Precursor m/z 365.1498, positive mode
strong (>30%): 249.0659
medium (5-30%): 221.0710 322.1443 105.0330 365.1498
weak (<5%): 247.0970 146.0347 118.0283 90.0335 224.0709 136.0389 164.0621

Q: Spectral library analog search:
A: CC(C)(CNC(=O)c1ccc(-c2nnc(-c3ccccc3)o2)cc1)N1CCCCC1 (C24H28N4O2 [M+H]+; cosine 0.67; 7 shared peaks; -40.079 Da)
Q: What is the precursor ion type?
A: [M+H]+
Q: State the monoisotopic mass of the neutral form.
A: 364.1423
Q: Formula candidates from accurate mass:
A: C14H25F4O4P (-0.4 ppm), C21H20N2O4 (+0.6 ppm), C9H20F4N8OS (+2.3 ppm); 47 CHNOPSFCl formulas within 5 ppm
Q: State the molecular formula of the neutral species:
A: C21H20N2O4
Q: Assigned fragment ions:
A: 249.0659 C15H9N2O2+; 221.0710 C14H9N2O+; 105.0330 C7H5O+
Q: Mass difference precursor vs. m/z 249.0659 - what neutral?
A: C6H12O2
Q: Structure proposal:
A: CC(C)(C)C(=O)COC(=O)c1cccc(-c2nnc(-c3ccccc3)o2)c1
Q: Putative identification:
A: 3,3-dimethyl-2-oxobutyl 3-(5-phenyl-1,3,4-oxadiazol-2-yl)benzoate
Q: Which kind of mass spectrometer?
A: Orbitrap ID-X
Q: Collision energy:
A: 45% (normalized)
